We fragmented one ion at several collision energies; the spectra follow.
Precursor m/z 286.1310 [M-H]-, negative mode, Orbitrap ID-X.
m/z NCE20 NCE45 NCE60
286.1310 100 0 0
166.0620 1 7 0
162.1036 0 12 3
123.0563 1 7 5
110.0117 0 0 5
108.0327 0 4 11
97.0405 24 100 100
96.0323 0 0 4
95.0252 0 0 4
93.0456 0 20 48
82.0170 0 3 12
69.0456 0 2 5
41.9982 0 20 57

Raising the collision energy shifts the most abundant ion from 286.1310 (C14H16N5O2-) to 97.0405 (C4H5N2O-).
Question: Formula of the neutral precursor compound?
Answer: C14H17N5O2
Question: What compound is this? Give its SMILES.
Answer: Cn1c(C(=O)N2CCN(c3ccncc3)CC2)c[nH]c1=O
